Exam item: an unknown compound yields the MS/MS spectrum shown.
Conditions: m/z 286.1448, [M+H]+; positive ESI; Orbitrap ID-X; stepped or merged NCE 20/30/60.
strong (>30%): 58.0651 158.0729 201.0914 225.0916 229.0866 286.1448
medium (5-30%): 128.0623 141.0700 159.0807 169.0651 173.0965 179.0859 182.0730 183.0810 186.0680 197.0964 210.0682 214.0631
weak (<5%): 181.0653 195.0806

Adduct [M+H]+ -> M = 286.1448 - 1.0073 = 285.1375 Da
How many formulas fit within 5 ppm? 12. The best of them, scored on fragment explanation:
C10H19N7OS +1.2 ppm, 54%
C9H21ClFN5O2 +2.6 ppm, 63%
C8H21FN5O3P +3.2 ppm, 80%
C17H19NO3 +3.6 ppm, 100%
Taking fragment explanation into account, C17H19NO3 ranks highest (+3.6 ppm; RDBE 9).
Diagnostic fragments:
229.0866 C14H13O3+, loss of C3H7N
225.0916 C15H13O2+, loss of C2H7NO
201.0914 C13H13O2+, loss of C4H7NO
197.0964 C14H13O+, loss of C3H7NO2
186.0680 C12H10O2+, loss of C5H10NO
182.0730 C13H10O+, loss of C4H10NO2
173.0965 C12H13O+, loss of C5H7NO2
158.0729 C11H10O+, loss of C6H10NO2
58.0651 C3H8N+, loss of C14H12O3
Origin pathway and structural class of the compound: Alkaloids / Tyrosine alkaloids / Amarylidaceae alkaloids
Usual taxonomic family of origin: Amaryllidaceae
Record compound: Galanthaminone [C17H19NO3] COc1ccc2c3c1OC1CC(=O)C=CC31CCN(C)C2
